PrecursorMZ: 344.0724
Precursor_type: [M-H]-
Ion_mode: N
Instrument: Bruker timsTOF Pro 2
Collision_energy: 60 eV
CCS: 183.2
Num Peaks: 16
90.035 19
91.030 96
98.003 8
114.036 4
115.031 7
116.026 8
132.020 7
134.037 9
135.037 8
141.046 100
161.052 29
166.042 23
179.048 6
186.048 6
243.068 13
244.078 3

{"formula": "C16H13ClFN5O", "smiles": "NC(=O)c1cnc(NCc2ccc(-n3ccnc3)c(F)c2)c(Cl)c1"}
